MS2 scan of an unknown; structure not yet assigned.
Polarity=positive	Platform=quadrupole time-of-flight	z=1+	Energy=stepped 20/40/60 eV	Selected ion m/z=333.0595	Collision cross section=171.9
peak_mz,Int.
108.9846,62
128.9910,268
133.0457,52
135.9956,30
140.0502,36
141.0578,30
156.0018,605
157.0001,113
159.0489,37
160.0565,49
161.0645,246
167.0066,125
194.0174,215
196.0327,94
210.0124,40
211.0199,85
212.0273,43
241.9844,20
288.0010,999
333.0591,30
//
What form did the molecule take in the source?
[M+H]+
Proposed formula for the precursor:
C12H15ClFN4O2S+
Key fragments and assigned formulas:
288.0010 C10H8ClFN3O2S+
Which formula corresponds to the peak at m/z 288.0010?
C10H8ClFN3O2S+
What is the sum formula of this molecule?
C12H14ClFN4O2S
Can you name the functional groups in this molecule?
sulfonamide, benzene ring, aryl fluoride, aryl chloride
Compound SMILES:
C(Cc1cn(-c2cccc(Cl)c2F)nn1)S(=O)(=O)N(C)C
